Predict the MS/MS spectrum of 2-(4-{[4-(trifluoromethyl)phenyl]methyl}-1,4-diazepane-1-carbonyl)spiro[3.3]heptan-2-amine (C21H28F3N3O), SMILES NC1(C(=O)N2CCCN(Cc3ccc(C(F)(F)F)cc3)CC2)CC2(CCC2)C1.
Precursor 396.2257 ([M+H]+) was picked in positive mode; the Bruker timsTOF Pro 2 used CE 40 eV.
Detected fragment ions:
[259.1420:1000](C13H18F3N2+) [159.0422:595](C8H6F3+) [216.1001:556](C11H13F3N+) [110.0971:499](C7H12N+) [93.0705:278]
[219.1735:249] [149.1077:208](C9H13N2+) [240.0993:184](C13H13F3N+)
Collision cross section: 193.3
